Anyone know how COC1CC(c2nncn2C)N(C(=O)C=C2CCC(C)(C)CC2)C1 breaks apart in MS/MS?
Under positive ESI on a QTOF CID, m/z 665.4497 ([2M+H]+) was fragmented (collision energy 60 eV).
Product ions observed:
{333.2301, 0.58} C18H29N4O2+
{183.1251, 0.70} C8H15N4O+
{151.1126, 1.00} C10H15O+
{107.0864, 0.03} C8H11+
{100.0767, 0.24} C5H10NO+
{84.0568, 0.35} C3H6N3+
{81.0712, 0.03} C6H9+
CCS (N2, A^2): 263.6
